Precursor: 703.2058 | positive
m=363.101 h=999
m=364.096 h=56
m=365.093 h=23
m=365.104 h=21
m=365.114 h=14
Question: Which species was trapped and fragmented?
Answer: [2M+Na]+
Question: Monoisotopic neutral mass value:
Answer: 340.1093
Question: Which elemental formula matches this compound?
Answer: C15H20N2O5S
Question: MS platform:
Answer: Bruker timsTOF Pro 2
Question: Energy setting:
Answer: 20 eV
Question: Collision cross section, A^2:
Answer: 241.0
